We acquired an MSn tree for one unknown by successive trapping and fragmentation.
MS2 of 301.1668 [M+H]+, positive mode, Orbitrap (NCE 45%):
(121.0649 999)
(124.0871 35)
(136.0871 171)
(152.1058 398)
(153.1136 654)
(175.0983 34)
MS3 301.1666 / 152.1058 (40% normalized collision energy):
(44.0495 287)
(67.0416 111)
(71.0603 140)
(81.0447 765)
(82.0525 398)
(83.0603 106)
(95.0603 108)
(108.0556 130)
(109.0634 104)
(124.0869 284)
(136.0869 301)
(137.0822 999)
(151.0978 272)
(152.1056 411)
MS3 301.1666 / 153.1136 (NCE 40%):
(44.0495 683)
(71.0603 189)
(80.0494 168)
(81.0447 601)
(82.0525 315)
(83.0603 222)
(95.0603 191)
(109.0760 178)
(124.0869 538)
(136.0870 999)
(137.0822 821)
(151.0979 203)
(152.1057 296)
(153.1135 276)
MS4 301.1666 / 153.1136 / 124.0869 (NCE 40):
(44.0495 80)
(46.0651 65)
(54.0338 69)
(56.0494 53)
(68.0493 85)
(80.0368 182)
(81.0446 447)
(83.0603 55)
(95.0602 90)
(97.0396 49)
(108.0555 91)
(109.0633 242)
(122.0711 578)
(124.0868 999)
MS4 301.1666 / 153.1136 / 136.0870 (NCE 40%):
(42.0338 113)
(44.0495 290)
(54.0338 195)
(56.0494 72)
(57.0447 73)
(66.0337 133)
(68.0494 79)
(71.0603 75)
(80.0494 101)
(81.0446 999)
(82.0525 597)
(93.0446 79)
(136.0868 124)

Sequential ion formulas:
C16H21N4O2+, minus C9H9O2 gives C7H12N4+
C16H21N4O2+, minus C9H8O2 gives C7H13N4+, minus CH3N gives C6H10N3+
C16H21N4O2+, minus C9H8O2 gives C7H13N4+, minus H3N gives C7H10N3+
{"formula": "C16H20N4O2", "smiles": "COc1ccc(CC(=O)NCc2ccnc(N(C)C)n2)cc1"}
